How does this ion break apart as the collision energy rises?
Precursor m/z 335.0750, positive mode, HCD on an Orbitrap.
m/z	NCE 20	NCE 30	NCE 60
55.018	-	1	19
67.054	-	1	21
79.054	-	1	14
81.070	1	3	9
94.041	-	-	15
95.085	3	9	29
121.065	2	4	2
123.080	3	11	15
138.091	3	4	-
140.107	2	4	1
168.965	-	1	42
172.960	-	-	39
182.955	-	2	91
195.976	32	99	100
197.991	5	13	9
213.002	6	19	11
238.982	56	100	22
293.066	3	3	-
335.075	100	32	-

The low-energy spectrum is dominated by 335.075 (C16H20BrN2O+), the high-energy spectrum by 195.976 (C8H7BrN+).
Q: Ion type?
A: [M+H]+
Q: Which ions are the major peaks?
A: 238.982 C9H8BrN2O+; 213.002 C8H10BrN2+; 197.991 C8H9BrN+; 195.976 C8H7BrN+; 123.080 C8H11O+; 95.085 C7H11+; 94.041 C6H6O+; 79.054 C6H7+
Q: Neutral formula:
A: C16H19BrN2O
Q: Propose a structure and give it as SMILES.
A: CC(=NNC(=O)C1C2CCCCC21)c1ccc(Br)cc1
Q: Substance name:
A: N'-[(1E)-1-(4-bromophenyl)ethylidene]bicyclo[4.1.0]heptane-7-carbohydrazide
